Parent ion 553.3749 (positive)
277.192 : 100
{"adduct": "[2M+H]+", "formula": "C16H24N2O2", "instrument": "Bruker timsTOF Pro 2", "collision_energy": "20 eV", "ccs": "246.6"}
